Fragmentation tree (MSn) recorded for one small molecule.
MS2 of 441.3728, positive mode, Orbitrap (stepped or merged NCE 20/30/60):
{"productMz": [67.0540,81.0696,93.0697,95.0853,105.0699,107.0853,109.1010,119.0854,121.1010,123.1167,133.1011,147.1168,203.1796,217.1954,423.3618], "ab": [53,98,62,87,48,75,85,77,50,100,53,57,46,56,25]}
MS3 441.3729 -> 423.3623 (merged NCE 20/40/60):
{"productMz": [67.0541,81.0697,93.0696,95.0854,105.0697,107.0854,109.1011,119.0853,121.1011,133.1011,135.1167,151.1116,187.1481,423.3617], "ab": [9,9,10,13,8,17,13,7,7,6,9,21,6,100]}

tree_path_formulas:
C30H49O2+ -(H2O)-> C30H47O+
ADDUCT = [M+H-2H2O]+
FORMULA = C30H52O4
NP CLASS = Terpenoids; Triterpenoids; Dammarane and Protostane triterpenoids
SMILES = C1C(O)C2C(C(C)(O)CCC=C(C)C)CCC2(C)C2(C)CC(O)C3C(C)(C)C(O)CCC3(C)C12
NAME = Protopanaxatriol
REPORTED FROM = Panax ginseng
